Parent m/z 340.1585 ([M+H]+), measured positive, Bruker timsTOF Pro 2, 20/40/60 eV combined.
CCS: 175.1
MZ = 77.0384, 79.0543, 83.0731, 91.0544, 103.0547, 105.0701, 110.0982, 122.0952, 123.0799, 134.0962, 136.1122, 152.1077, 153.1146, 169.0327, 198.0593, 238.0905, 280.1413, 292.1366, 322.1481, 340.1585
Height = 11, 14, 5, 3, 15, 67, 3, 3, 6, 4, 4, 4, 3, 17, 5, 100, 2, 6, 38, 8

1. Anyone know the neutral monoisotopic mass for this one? 339.1504
2. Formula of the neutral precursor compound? C17H25NO4S
3. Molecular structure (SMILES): CCc1cccc(S(=O)(=O)N2CCCC2C2COCCC2O)c1
